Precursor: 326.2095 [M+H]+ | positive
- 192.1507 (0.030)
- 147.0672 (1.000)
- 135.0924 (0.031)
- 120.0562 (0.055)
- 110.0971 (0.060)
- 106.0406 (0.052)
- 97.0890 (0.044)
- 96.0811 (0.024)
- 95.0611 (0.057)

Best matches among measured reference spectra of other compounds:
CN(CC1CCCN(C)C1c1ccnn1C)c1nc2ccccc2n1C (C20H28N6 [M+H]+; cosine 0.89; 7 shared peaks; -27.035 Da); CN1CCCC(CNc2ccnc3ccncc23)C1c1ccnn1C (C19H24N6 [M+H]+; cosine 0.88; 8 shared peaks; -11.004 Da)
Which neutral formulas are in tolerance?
C17H23N7 (+2.2 ppm), C15H33Cl2N3 (-9.0 ppm), C18H28FNO3 (-9.5 ppm); 24 CHNOPSFCl formulas within 10 ppm
Write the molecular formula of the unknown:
C17H23N7
Seeing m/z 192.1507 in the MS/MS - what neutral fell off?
C6H6N4
Identify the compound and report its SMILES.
CN(CC1CCCN(C)C1c1ccnn1C)c1cnc(C#N)cn1
Instrument:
Bruker timsTOF Pro 2
Energy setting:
40 eV
CCS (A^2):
183.7
